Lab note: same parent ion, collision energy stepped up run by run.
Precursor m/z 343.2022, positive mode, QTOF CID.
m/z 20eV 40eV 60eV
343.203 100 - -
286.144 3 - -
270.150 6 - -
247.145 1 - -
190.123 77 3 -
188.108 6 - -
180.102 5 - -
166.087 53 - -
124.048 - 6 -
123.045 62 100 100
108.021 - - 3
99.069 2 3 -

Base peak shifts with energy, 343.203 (C20H27N2O3+) first, then 123.045 (C7H7O2+) at the top of the ramp.
1. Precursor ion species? [M+H]+
2. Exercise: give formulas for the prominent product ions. 190.123 C12H16NO+; 166.087 C9H12NO2+; 123.045 C7H7O2+
3. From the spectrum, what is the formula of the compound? C20H26N2O3
4. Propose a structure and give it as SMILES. CCc1ccc(C(=O)N(C)CC2OCCN(C)C2c2ccccc2)o1
